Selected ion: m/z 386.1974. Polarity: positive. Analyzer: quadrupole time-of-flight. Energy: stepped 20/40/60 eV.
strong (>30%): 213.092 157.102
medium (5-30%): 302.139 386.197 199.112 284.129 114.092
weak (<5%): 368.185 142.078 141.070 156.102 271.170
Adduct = [M+H]+
Neutral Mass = 385.1889
Precursor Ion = C22H28NO5+
Fragments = 368.185 C22H26NO4+; 302.139 C17H20NO4+; 284.129 C17H18NO3+; 213.092 C14H13O2+; 157.102 C12H13+; 142.078 C11H10+; 114.092 C6H12NO+
Neutral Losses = H2O (water) to 368.185
Formula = C22H27NO5
Rdbe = 10
Groups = carboxylic acid, amide, benzene ring, furan
Smiles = CC(C)c1cccc(-c2ccc(C(=O)N(CCC(=O)O)C3CCOCC3)o2)c1
Name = 3-[N-(oxan-4-yl)-1-{5-[3-(propan-2-yl)phenyl]furan-2-yl}formamido]propanoic acid
